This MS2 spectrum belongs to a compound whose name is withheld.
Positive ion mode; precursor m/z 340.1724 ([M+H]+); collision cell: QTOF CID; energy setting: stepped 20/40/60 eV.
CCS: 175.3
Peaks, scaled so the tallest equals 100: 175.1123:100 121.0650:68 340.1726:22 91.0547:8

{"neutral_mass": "339.1646", "precursor_ion": "C18H24F2NO3+", "fragments": "121.0650 C8H9O+; 91.0547 C7H7+", "formula": "C18H23F2NO3", "rdbe": "7", "groups": "amide, methoxy, benzene ring, pyrrolidine", "name": "(3S)-3-(difluoromethoxy)-1-[1-(3-methoxyphenyl)cyclopentanecarbonyl]pyrrolidine", "smiles": "C1CCCC1(C(=O)N1CCC(OC(F)F)C1)c1cccc(OC)c1"}
